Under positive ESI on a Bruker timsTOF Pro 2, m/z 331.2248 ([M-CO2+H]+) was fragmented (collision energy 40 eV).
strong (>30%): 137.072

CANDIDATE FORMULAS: C18H31F5S (+1.8 ppm), C18H26N6O3 (+1.9 ppm), C15H30ClF3N4O (+3.6 ppm), C17H30N2O7 (+5.5 ppm), C26H27FO (+7.4 ppm); 56 CHNOPSFCl formulas within 10 ppm
FORMULA: C18H26N6O3
FRAGMENTS: 137.072 C7H9N2O+
GROUPS: amide; pyrrolidine; pyrazole; pyrimidine
SMILES: Cc1nn(C)cc1CCC(=O)NC1CCN(c2cc(=O)n(C)c(=O)n2C)C1
